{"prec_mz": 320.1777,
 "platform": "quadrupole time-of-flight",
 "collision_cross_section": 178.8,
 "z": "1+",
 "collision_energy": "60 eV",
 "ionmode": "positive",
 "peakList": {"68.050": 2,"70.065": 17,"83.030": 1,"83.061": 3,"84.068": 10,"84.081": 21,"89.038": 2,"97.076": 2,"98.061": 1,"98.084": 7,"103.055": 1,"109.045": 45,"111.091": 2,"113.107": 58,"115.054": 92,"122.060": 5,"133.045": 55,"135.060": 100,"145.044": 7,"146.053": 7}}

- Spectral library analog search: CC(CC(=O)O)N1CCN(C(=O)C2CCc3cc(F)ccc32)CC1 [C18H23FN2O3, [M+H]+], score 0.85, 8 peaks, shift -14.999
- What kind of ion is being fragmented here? [M+H]+
- Formulas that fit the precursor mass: C19H26ClNO (+0.4 ppm), C17H22FN3O2 (+2.6 ppm), C17H25N3OS (-4.4 ppm), C12H25N5O3S (+8.2 ppm); 22 CHNOPSFCl formulas within 10 ppm
- Suggest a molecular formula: C17H22FN3O2
- For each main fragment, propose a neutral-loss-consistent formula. 135.060 C9H8F+; 133.045 C9H6F+; 115.054 C9H7+; 113.107 C6H13N2+; 109.045 C7H6F+; 84.081 C5H10N+; 84.068 C4H8N2+; 70.065 C4H8N+
- Which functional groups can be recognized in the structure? amide; tertiary amine; benzene ring; piperazine; aryl fluoride
- Candidate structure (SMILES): CC(C(N)=O)N1CCN(C(=O)CC=Cc2cccc(F)c2)CC1
